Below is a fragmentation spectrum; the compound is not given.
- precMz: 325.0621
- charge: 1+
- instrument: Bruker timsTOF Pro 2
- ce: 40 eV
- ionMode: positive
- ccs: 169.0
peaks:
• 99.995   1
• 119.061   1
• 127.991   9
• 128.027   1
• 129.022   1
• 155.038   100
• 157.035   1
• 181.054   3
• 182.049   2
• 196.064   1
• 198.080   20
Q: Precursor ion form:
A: [M+H]+
Q: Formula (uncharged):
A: C14H14Cl2N4O
Q: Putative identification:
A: 1-(4-chloro-1H-pyrrole-2-carbonyl)-4-(3-chloropyridin-2-yl)piperazine
Q: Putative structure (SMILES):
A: C1CN(c2ncccc2Cl)CCN1C(=O)c1cc(Cl)c[nH]1
